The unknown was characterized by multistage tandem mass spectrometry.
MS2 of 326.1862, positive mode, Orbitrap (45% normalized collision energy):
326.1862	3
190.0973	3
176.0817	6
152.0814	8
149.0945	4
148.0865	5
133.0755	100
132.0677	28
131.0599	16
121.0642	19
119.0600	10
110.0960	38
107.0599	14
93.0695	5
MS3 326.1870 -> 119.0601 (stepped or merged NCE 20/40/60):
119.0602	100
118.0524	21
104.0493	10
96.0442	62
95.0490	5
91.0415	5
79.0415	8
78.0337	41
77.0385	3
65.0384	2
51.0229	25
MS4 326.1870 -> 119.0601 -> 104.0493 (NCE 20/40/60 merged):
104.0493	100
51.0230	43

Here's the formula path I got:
C19H24N3O2+ -(C12H17NO2)-> C7H7N2+ -(HN)-> C7H6N+
Question: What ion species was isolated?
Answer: [M+H]+
Question: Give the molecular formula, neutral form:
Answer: C19H23N3O2
Question: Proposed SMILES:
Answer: CC(C)c1ccc(OCC(=O)NC2CN(c3ccccn3)C2)cc1
